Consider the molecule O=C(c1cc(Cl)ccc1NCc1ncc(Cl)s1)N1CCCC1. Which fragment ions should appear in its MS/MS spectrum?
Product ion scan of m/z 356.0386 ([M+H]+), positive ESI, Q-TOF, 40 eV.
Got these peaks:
ABUNDANT	119.9675 [C3H3ClNS+] 131.9674 [C4H3ClNS+] 166.0061 [C8H5ClNO+] 284.9649 [C11H7Cl2N2OS+]
LESS ABUNDANT	72.0810 [C4H10N+] 145.9465 168.0215 [C8H7ClNO+] 220.9936 [C10H6ClN2S+] 248.9887 [C11H6ClN2OS+] 249.9955 256.9699 [C10H7Cl2N2S+] 266.9554 [C11H5Cl2N2S+]
CCS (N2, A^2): 178.7
